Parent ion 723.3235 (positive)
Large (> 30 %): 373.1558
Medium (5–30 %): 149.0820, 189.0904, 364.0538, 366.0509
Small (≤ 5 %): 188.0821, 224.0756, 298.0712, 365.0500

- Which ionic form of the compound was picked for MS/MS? [2M+Na]+
- What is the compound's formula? C18H26N2O3S
- Report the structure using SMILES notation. C(C)S(=O)(=O)N1Cc2ccccc2CC1C(=O)N1CCCC(C)C1
- What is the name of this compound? 2-(ethanesulfonyl)-3-(3-methylpiperidine-1-carbonyl)-1,2,3,4-tetrahydroisoquinoline
- Instrument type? Bruker timsTOF Pro 2
- Collision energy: 60 eV
- Collision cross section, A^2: 261.5
